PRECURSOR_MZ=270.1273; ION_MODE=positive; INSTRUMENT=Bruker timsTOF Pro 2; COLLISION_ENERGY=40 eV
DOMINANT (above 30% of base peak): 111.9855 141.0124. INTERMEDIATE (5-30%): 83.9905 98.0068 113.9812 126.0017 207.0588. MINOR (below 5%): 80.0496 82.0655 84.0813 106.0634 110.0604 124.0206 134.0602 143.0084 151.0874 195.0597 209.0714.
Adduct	[M+H]+
Neutral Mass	269.1198
Precursor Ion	C12H20N3O2S+
Fragments	207.0588 C10H11N2OS+; 141.0124 C5H5N2OS+; 126.0017 C5H4NOS+; 111.9855 C4H2NOS+; 98.0068 C4H4NS+; 83.9905 C3H2NS+; 82.0655 C5H8N+
Diagnostic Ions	84.0813 = tetrahydropyridinium (piperidine type)
Formula	C12H19N3O2S
Rdbe	5
Groups	amide, primary amine, piperidine, thiazole
Smiles	CCOC1CCCN(C(=O)c2csc(CN)n2)C1
